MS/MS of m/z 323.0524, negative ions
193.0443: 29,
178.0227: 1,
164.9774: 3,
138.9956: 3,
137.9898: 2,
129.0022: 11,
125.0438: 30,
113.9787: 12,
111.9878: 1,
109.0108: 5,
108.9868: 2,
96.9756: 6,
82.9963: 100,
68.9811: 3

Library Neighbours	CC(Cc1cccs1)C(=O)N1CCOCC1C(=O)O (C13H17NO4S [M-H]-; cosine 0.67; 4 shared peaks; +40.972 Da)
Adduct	[M-H]-
Candidate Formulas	C19H10F2O3 (-0.4 ppm), C14H16N2O3S2 (-1.7 ppm), C11H18Cl2N4OS (+5.7 ppm), C12H13FN6S2 (-9.4 ppm); 95 CHNOPSFCl formulas within 10 ppm
Formula	C14H16N2O3S2
Smiles	O=C(Cc1csc(NC(=O)c2sccc2C(C)C)n1)OC
Instrument	Bruker timsTOF Pro 2
Collision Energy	60 eV
Ccs	180.4
